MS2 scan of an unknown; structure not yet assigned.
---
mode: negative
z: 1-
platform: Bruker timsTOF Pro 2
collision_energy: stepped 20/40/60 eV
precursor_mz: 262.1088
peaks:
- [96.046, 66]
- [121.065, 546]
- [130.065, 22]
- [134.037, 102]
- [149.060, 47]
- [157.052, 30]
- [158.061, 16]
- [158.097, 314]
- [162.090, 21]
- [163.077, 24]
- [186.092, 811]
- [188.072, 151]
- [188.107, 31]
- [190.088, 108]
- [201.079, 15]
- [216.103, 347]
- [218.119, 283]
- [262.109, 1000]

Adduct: [M-H]-
Formula: C14H17NO4
Smiles: COCc1ccc(C(=O)N2CCCC2C(=O)O)cc1
